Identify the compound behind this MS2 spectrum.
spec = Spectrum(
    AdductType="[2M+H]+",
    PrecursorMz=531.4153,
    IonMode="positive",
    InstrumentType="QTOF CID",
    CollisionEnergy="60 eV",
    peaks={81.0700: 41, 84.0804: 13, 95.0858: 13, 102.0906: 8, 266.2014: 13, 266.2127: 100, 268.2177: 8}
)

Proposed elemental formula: C16H27NO2. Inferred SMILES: C12CCCCC1CC(C(=O)N1CC(C)C(O)C1)CC2. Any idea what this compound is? 1-(decahydronaphthalene-2-carbonyl)-4-methylpyrrolidin-3-ol.
